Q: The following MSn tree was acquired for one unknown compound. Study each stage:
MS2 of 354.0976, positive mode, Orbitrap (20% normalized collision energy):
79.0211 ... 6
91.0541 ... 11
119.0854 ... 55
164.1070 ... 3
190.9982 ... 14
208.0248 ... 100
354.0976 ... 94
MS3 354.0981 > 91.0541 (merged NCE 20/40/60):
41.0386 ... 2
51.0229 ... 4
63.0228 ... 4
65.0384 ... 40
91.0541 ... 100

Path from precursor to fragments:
C20H20NOS2+ -(C13H13NOS2)-> C7H7+
ADDUCT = [M+H-H2O]+
FORMULA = C20H21NO2S2
SMILES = CCC(C(=O)NCc1ccc(C(O)c2ccsc2)s1)c1ccccc1
